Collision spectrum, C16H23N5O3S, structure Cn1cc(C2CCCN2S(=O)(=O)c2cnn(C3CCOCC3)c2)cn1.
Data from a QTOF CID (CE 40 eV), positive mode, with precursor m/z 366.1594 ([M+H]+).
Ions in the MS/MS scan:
215.0494 100
130.9916 38 C3H3N2O2S+
200.0496 34
70.0663 17 C4H8N+
121.0767 15 C7H9N2+
282.1027 8 C11H16N5O2S+
95.0611 8 C5H7N2+
135.0926 7 C8H11N2+
123.0798 6
284.1069 6 C12H18N3O3S+
85.0659 6 C5H9O+
83.0502 5 C5H7O+
150.1036 5 C8H12N3+
133.0768 4 C8H9N2+
108.0563 4 C5H6N3+
67.0553 3 C5H7+
123.0926 3 C7H11N2+
167.0826 3
